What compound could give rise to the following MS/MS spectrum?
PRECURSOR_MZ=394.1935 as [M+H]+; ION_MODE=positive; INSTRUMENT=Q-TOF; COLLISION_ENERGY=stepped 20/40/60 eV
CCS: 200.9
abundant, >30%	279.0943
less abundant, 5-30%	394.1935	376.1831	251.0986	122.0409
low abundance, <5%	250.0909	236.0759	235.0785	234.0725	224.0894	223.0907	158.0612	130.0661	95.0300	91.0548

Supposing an [M+H]+ ion, M works out to 394.1935 - 1.0073 = 393.1862 Da.
Within 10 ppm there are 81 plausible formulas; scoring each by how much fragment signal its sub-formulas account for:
C14H26F2N7O2P +2.2 ppm, 96%
C23H24FN3O2 +2.5 ppm, 100%
C15H23N9O4 -2.7 ppm, 94%
C13H22F3N9O2 +3.5 ppm, 93%
best_formula=C23H24FN3O2 ppm_error=+2.5 rdbe=13
Assigned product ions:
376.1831 C23H23FN3O+, loss of water (H2O)
279.0943 C17H12FN2O+, loss of C6H13NO
251.0986 C16H12FN2+, loss of C7H13NO2
Output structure c1cc(C)cc(-c2nn(-c3ccc(F)cc3)cc2C(=O)N2CCC(C)(O)CC2)c1, formula C23H24FN3O2.
